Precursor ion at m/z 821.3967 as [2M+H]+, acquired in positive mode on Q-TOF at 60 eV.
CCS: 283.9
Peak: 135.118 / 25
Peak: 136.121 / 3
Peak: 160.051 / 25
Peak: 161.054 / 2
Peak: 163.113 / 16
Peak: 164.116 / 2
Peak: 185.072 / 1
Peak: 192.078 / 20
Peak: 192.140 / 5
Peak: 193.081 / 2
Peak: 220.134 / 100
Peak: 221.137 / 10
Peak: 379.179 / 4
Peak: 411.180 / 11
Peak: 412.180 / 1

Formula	C22H26N4O4
Groups	ester; amide; methoxy; benzene ring; pyrazole
Smiles	COC(=O)c1n[nH]c2ccc(NC(=O)CNC(=O)C34CC5CC(CC(C5)C3)C4)cc12
Name	methyl 5-{2-[(adamantan-1-yl)formamido]acetamido}-1H-indazole-3-carboxylate
